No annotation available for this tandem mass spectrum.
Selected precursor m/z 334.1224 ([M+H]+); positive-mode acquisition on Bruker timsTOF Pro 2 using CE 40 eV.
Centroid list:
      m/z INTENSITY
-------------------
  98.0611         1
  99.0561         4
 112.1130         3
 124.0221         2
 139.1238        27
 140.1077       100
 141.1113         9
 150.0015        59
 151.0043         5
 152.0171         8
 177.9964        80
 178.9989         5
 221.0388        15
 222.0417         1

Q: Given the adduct [M+H]+, what is the neutral mass? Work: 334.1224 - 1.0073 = 333.1151 Da.
Elemental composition C16H19N3O3S (+1.2 ppm, RDBE 9), picked from 66 formulas within 10 ppm.
With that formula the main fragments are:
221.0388 C10H9N2O2S+, loss of C6H11NO
177.9964 C8H4NO2S+, loss of C8H16N2O
150.0015 C7H4NOS+, loss of C9H16N2O2
140.1077 C8H14NO+, loss of C8H6N2O2S
139.1238 C8H15N2+, loss of C8H5NO3S
Substructures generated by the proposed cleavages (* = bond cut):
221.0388 *CCNC(=O)c1cnc(-c2ccco2)s1
177.9964 *C(=O)c1cnc(-c2ccco2)s1
150.0015 *c1cnc(-c2ccco2)s1
140.1077 *CCN1CCCCCC1=O
Best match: 2-(furan-2-yl)-N-[2-(2-oxoazepan-1-yl)ethyl]-1,3-thiazole-5-carboxamide (C16H19N3O3S), SMILES O=C(NCCN1CCCCCC1=O)c1cnc(-c2ccco2)s1
